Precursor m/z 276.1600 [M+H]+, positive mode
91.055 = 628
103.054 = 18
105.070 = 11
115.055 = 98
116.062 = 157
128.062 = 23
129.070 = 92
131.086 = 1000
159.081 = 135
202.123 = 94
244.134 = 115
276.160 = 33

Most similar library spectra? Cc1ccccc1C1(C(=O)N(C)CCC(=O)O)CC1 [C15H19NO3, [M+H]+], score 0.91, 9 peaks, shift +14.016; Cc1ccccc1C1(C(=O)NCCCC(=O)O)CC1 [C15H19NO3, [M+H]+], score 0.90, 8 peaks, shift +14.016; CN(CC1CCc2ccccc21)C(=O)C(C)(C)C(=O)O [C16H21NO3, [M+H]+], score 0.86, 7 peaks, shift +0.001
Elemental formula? C16H21NO3
Formula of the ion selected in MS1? C16H22NO3+
Can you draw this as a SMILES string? c1ccc(C)c(C2(C(=O)NC(C)CC(=O)OC)CC2)c1
Instrument: Bruker timsTOF Pro 2
CE: stepped 20/40/60 eV
CCS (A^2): 161.2
